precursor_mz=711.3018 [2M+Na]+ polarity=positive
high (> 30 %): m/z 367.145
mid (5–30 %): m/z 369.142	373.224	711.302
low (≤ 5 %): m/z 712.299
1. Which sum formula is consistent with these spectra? C19H24N2O2S
2. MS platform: Bruker timsTOF Pro 2
3. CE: 20 eV
4. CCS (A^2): 253.2
